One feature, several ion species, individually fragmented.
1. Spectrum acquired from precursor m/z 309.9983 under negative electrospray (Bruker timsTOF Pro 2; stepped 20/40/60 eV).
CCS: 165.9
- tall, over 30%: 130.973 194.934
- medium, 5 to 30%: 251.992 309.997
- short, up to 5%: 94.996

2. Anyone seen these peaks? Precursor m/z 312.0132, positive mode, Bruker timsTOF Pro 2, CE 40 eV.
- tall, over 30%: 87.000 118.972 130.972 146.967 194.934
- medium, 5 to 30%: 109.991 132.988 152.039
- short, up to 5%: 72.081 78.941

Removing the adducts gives 311.0056 from 309.9983 as [M-H]-, 311.0059 from 312.0132 as [M+H]+.
formula	C10H14ClNO4S2
fragments	from the [M+H]+ precursor, 194.934 C5H4ClO2S2+; 132.988 C5H6ClS+; 130.972 C5H4ClS+; 118.972 C4H4ClS+; 109.991 CH4NO3S+
smiles	CCCN(CC(=O)O)S(=O)(=O)c1cc(C)c(Cl)s1
